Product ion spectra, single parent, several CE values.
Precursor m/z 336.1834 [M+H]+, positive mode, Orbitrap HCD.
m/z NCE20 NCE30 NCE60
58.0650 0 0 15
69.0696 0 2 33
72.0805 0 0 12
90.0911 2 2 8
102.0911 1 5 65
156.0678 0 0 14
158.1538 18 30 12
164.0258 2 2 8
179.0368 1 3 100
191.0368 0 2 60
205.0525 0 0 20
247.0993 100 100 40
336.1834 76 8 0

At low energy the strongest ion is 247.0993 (C14H16ClN2+), but at high energy 179.0368 (C9H8ClN2+) outgrows it.
1. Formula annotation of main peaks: 247.0993 C14H16ClN2+, 205.0525 C11H10ClN2+, 191.0368 C10H8ClN2+, 179.0368 C9H8ClN2+, 158.1538 C9H20NO+, 156.0678 C10H8N2+, 102.0911 C5H12NO+, 72.0805 C4H10N+
2. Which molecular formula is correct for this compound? C18H26ClN3O
3. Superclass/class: Aminoquinolines and derivatives
4. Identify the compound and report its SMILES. CCN(CCO)CCCC(C)Nc1ccnc2cc(Cl)ccc12
5. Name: Hydroxychloroquine
